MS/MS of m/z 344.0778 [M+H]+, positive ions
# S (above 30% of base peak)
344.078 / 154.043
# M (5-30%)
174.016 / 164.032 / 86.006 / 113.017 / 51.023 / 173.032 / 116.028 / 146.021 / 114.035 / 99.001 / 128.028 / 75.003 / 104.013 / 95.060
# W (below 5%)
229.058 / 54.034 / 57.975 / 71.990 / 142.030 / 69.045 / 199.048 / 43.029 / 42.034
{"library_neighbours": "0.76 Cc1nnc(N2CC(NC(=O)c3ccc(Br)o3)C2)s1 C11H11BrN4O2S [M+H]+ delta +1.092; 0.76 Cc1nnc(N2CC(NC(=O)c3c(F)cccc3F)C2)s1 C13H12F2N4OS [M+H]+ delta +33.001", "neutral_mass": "343.0715", "candidate_formulas": "C13H12F3N5OS (-2.7 ppm), C12H15Cl2N7O (-2.9 ppm), C12H10N9O2P (+3.0 ppm), C8H15F5N3O4P (-4.4 ppm); 44 CHNOPSFCl formulas within 5 ppm", "formula": "C13H12F3N5OS", "smiles": "Cc1nnc(N2CC(NC(=O)c3ccc(C(F)(F)F)nc3)C2)s1", "instrument": "Orbitrap ID-X, MSn scans merged into one pseudo-MS2", "collision_energy": "stepped or merged NCE 20/40/45/60"}
